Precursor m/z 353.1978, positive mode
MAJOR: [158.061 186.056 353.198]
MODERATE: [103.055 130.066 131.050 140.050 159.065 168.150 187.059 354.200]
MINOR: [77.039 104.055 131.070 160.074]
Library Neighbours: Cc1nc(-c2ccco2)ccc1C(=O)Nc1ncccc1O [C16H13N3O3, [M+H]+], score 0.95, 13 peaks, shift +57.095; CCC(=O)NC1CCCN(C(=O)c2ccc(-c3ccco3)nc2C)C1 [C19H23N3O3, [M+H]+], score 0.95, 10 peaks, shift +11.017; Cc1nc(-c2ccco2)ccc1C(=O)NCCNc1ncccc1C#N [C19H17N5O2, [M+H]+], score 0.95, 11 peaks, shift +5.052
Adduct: [M+H]+
Neutral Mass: 352.1899
Candidate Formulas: C20H24N4O2 (+1.7 ppm), C19H29ClN2O2 (-3.5 ppm), C13H29FN6S2 (+7.4 ppm); 42 CHNOPSFCl formulas within 10 ppm
Formula: C20H24N4O2
Precursor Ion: C20H25N4O2+
Fragments: 186.056 C11H8NO2+, 168.150 C9H18N3+, 158.061 C10H8NO+, 140.050 C10H6N+, 130.066 C9H8N+, 77.039 C6H5+
Groups: amide, pyridine, furan, pyrazole
Smiles: Cc1nc(-c2ccco2)ccc1C(=O)Nc1cc(CC(C)(C)C)nn1C
Instrument: Bruker timsTOF Pro 2
Collision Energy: stepped 20/40/60 eV
Ccs: 198.4
